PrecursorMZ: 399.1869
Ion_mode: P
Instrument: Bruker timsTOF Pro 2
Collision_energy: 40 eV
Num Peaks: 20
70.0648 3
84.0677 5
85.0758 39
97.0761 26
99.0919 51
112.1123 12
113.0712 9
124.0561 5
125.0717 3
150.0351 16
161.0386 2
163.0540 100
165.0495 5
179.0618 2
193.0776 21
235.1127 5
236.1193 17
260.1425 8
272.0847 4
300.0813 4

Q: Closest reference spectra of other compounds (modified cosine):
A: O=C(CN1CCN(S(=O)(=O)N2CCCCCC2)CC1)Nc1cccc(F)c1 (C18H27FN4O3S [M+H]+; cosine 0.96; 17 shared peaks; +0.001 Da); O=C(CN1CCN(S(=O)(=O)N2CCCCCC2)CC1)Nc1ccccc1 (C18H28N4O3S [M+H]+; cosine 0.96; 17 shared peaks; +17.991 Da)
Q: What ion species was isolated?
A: [M+H]+
Q: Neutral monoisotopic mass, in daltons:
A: 398.1788
Q: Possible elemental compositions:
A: C17H26N4O7 (-1.3 ppm), C18H27FN4O3S (+2.1 ppm), C15H23FN8O4 (-7.5 ppm), C22H27N2O3P (+9.3 ppm); 102 CHNOPSFCl formulas within 10 ppm
Q: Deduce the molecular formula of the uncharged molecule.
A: C18H27FN4O3S
Q: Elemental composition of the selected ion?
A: C18H28FN4O3S+
Q: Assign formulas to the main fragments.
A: 236.1193 C12H15FN3O+; 193.0776 C10H10FN2O+; 99.0919 C5H11N2+; 97.0761 C5H9N2+; 85.0758 C4H9N2+
Q: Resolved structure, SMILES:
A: O=C(CN1CCN(S(=O)(=O)N2CCCCCC2)CC1)Nc1ccc(F)cc1
Q: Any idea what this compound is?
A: 2-[4-(azepane-1-sulfonyl)piperazin-1-yl]-N-(4-fluorophenyl)acetamide
